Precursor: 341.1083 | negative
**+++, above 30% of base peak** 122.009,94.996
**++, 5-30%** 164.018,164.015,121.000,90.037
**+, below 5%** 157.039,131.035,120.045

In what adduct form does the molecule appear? [M-H]-. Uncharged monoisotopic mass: 342.1150. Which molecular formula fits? C17H18N4O2S. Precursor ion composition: C17H17N4O2S-. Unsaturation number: 11. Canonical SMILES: Cc1cn2c(n1)CCC(NC(=O)c1ccc3c(c1)NC(=O)CS3)C2. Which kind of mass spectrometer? Bruker timsTOF Pro 2. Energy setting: 60 eV. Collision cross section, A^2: 196.9.
